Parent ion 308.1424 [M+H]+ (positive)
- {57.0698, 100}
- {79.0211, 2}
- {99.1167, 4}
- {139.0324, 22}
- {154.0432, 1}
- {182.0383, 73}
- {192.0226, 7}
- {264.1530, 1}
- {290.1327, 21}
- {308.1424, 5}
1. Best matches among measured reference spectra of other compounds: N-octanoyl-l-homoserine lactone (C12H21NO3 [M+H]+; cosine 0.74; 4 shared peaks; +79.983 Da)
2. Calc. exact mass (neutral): 307.1354
3. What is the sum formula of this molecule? C15H21N3O2S
4. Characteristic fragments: 57.0698 = butyl cation
5. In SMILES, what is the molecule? CCCC(CCC)C(=O)Nc1c(C)nc2sccn2c1=O
6. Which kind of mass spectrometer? Orbitrap ID-X
7. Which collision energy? 30% (normalized)
